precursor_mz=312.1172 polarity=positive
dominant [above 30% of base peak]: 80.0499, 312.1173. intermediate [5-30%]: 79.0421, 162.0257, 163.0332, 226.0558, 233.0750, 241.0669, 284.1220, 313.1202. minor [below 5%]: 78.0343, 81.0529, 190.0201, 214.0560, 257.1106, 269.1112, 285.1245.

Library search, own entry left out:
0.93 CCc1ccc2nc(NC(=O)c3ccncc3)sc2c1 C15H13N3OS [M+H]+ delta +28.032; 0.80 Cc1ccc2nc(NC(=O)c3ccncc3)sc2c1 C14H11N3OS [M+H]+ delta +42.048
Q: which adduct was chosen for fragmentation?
[M+H]+
What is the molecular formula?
C17H17N3OS
Peak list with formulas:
284.1220 C16H18N3S+, 80.0499 C5H6N+, 79.0421 C5H5N+
Degrees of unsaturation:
11
Give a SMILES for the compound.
CCCCc1ccc2nc(NC(=O)c3ccncc3)sc2c1
What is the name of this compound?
N-(6-butyl-1,3-benzothiazol-2-yl)pyridine-4-carboxamide
Instrument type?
Bruker timsTOF Pro 2
Which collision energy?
stepped 20/40/60 eV
Collision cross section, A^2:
185.2
